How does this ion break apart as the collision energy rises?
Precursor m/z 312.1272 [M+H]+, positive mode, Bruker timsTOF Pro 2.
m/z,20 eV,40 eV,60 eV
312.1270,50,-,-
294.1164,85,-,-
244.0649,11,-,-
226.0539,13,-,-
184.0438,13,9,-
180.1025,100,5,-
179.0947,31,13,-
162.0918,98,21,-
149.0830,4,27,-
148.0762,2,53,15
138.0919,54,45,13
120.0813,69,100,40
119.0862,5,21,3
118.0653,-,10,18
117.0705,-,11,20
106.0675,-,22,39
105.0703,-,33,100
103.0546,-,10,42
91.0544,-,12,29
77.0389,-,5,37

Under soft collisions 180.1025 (C10H14NO2+) leads; under hard collisions 105.0703 (C8H9+) leads.
Elemental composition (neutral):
C15H21NO4S
Structural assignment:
O=C(CS(=O)(=O)C1CCCC1)Nc1ccc(CCO)cc1
